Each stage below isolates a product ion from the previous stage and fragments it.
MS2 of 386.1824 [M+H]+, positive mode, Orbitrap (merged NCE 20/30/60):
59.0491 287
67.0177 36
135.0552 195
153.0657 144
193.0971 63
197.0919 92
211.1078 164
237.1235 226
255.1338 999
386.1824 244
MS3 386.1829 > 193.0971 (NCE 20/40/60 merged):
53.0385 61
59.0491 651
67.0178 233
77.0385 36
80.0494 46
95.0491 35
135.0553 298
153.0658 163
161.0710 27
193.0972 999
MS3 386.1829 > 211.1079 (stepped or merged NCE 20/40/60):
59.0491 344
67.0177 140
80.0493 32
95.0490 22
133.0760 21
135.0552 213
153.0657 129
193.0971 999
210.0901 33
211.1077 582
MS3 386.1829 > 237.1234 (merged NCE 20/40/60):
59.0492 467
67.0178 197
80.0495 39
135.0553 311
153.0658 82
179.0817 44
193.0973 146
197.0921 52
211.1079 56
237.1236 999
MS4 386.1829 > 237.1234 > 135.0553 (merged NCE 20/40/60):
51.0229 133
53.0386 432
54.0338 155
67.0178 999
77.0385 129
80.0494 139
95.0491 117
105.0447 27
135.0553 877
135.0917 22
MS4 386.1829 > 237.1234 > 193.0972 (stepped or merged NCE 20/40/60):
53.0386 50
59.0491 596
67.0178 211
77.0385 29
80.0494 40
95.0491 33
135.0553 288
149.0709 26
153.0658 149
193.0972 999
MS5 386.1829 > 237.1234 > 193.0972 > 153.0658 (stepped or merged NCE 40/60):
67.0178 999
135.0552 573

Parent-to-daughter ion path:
C19H24N5O4+ -(C9H11N3O2)-> C10H13N2O2+
C19H24N5O4+ -(C9H9N3O)-> C10H15N2O3+
C19H24N5O4+ -(C7H7N3O)-> C12H17N2O3+ -(C5H10O2)-> C7H7N2O+
C19H24N5O4+ -(C7H7N3O)-> C12H17N2O3+ -(C2H4O)-> C10H13N2O2+ -(C3H4)-> C7H9N2O2+
1. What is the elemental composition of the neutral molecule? C19H23N5O4
2. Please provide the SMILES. COCCn1nc(C(=O)N2CC(=O)Nc3cnccc32)c2c1C(C)OC(C)C2
